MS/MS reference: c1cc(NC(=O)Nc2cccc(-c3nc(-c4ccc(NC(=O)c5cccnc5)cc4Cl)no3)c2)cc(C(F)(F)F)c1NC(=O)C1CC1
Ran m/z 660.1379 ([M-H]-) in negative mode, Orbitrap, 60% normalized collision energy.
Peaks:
- >30%: 191.996 [C8H3ClN3O-]	270.030
- 5-30%: 183.056 [C11H7N2O-]	201.027	243.074	269.053
